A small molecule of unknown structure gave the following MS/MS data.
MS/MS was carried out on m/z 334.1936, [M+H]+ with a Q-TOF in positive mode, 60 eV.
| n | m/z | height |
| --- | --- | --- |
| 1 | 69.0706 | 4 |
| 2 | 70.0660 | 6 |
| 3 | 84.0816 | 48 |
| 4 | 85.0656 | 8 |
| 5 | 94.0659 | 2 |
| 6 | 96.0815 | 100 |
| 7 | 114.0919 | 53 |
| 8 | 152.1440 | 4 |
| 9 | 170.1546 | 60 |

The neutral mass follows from [M+H]+ as 334.1936 - 1.0073 = 333.1863 Da.
Accurate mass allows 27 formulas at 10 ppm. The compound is C18H24FN3O2 (+3.2 ppm, 8 rings plus double bonds).
Top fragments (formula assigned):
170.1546 C10H20NO+, loss of C8H5FN2O
114.0919 C6H12NO+, loss of C12H13FN2O
96.0815 C6H10N+, loss of C12H15FN2O2
85.0656 C5H9O+, loss of C13H16FN3O
84.0816 C5H10N+, loss of C13H15FN2O2; tetrahydropyridinium (piperidine type)
Rough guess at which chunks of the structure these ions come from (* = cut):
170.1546 *C1CCCCN1CCC(C)(C)O
114.0919 *CN(*)CCC(C)(C)O
96.0815 *CN1CCCCC1*
85.0656 *CCC(C)(C)O
Which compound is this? 4-{2-[5-(2-fluorophenyl)-1,3,4-oxadiazol-2-yl]piperidin-1-yl}-2-methylbutan-2-ol, C18H24FN3O2, SMILES CC(C)(O)CCN1CCCCC1c1nnc(-c2ccccc2F)o1.
